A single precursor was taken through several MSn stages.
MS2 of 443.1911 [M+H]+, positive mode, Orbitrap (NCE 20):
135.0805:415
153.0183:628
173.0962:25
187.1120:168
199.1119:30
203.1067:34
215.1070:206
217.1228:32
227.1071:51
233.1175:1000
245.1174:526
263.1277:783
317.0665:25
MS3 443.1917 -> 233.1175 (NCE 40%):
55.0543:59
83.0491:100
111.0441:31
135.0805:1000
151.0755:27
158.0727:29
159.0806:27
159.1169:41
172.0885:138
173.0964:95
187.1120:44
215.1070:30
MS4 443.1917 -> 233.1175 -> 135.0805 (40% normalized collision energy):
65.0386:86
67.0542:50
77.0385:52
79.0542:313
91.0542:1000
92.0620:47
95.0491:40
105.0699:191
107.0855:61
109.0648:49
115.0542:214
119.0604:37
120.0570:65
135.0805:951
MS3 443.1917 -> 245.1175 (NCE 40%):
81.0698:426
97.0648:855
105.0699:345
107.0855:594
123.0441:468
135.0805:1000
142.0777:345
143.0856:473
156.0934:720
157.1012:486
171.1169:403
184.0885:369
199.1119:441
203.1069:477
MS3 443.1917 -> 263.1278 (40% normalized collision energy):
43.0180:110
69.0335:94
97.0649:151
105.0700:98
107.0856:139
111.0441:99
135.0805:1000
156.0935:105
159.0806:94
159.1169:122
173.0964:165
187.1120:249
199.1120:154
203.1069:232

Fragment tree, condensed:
C21H31O10+ -(C7H14O7)-> C14H17O3+ -(C5H6O2)-> C9H11O+
C21H31O10+ -(C6H14O7)-> C15H17O3+
C21H31O10+ -(C6H12O6)-> C15H19O4+
Question: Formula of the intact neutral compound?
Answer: C21H30O10
Question: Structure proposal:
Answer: CC(C=CC1(O)C(C)=CC(=O)CC1(C)COC1OC(CO)C(O)C(O)C1O)=CC(=O)O
Question: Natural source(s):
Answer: Persea americana
